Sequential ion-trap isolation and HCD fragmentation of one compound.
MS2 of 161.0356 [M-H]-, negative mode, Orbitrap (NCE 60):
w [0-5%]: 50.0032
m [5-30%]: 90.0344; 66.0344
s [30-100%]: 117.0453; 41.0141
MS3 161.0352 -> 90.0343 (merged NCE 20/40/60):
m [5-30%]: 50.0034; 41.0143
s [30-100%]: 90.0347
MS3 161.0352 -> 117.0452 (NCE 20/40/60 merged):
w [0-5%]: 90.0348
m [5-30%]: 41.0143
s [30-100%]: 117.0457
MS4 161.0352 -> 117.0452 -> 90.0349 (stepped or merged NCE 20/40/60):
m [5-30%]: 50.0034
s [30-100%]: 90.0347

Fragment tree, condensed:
C8H5N2O2- -(CO2)-> C7H5N2- -(CHN)-> C6H4N-
formula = C8H6N2O2
smiles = O=C(O)c1cccc2cn[nH]c12
name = 1H-Indazole-7-carboxylic acid
